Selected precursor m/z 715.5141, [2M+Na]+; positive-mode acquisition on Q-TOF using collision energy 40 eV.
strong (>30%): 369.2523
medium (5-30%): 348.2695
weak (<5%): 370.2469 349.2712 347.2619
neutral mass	346.2620
formula	C21H34N2O2
fragments	369.2523 C21H34N2NaO2+
